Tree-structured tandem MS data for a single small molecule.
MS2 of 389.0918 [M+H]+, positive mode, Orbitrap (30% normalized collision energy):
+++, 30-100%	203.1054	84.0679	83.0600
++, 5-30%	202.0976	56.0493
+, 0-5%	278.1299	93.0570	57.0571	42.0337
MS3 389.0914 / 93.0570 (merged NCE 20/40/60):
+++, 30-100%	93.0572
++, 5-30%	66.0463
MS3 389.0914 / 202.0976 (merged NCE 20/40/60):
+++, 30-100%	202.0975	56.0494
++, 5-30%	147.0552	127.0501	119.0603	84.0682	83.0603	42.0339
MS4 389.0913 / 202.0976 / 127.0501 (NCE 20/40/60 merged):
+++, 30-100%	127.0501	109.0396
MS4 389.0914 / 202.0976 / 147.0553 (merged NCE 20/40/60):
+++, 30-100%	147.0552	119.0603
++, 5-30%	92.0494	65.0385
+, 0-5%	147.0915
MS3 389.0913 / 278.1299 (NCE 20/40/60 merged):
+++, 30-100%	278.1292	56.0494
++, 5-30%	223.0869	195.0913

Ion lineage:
C17H17N4O5S+, minus C6H5NO4S gives C11H12N3O+, minus C3H5N gives C8H7N2O+
{"formula": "C17H16N4O5S", "smiles": "Cc1c(NS(=O)(=O)c2ccccc2[N+](=O)[O-])c(=O)n(-c2ccccc2)n1C"}
